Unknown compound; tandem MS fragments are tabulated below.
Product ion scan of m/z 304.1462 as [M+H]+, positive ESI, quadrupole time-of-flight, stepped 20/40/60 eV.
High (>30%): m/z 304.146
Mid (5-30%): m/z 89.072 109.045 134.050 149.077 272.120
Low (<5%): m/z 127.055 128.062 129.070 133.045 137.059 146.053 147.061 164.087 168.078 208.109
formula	C16H18FN3O2
name	6-[2-(4-fluorophenyl)pyrrolidin-1-yl]-2-(methoxymethyl)pyrimidin-4-ol
smiles	COCc1nc(O)cc(N2CCCC2c2ccc(F)cc2)n1
